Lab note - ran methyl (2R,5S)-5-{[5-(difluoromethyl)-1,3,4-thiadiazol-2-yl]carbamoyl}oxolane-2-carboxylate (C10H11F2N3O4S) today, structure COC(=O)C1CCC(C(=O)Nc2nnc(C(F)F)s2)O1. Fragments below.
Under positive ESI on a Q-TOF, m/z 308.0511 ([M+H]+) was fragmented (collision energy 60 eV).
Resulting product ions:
>30% | 152.009 / 69.034 [C4H5O+]
5-30% | 202.025 / 134.983 / 132.003 / 110.006 / 101.060 [C5H9O2+] / 98.007 / 93.045 / 93.026 / 85.970 / 73.021
CCS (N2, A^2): 160.1
